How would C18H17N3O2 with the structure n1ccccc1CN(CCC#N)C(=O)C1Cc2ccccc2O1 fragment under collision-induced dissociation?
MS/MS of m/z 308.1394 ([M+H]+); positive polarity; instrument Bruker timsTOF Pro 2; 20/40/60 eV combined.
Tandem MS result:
65.038 4
91.054 100
92.051 37
109.076 8
119.049 48
121.065 20
121.076 38
162.103 55
199.087 6
214.110 19
308.139 64
